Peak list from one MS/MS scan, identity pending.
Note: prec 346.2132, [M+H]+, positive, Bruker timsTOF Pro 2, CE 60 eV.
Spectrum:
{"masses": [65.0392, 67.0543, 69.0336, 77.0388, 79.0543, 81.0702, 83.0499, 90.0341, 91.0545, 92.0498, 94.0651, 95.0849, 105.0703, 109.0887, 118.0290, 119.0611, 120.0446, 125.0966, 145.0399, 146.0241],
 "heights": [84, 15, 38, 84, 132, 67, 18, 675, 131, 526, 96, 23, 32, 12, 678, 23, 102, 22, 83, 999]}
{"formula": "C19H27N3O3", "smiles": "CC(C)NC(=O)Nc1cccc(C(=O)NC2(C)CCOC2C2CC2)c1"}
